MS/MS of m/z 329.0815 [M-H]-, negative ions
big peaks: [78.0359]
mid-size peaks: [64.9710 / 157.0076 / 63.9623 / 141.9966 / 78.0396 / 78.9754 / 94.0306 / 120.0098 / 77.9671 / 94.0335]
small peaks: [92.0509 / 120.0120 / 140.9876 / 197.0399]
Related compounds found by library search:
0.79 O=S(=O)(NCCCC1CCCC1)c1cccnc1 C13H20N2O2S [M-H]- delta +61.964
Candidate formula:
C13H18N2O6S
Structure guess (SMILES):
CC(COC1CCOC1)NS(=O)(=O)c1ccc(C(=O)O)nc1
Name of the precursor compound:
5-{[1-(oxolan-3-yloxy)propan-2-yl]sulfamoyl}pyridine-2-carboxylic acid
MS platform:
Bruker timsTOF Pro 2
Which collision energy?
60 eV
CCS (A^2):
174.2
